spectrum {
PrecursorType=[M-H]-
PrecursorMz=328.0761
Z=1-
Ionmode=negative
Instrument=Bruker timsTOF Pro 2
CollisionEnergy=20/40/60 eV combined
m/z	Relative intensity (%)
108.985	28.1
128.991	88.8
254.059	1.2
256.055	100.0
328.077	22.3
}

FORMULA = C15H17ClFNO4
SMILES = O=C(O)CCN(C(=O)c1ccc(Cl)cc1F)C1CCOCC1
NAME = 3-[1-(4-chloro-2-fluorophenyl)-N-(oxan-4-yl)formamido]propanoic acid
